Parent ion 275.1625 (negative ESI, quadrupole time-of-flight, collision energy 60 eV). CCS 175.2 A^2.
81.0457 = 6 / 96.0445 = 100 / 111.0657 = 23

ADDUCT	[M-H]-
FORMULA	C13H20N6O
PRECURSOR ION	C13H19N6O-
FRAGMENTS	111.0657 C4H7N4-, 81.0457 C4H5N2-
NAME	N-(1,3-dimethyl-1H-1,2,4-triazol-5-yl)-5-methyl-1-(2-methylpropyl)-1H-pyrazole-4-carboxamide
SMILES	Cc1nc(NC(=O)c2cnn(CC(C)C)c2C)n(C)n1
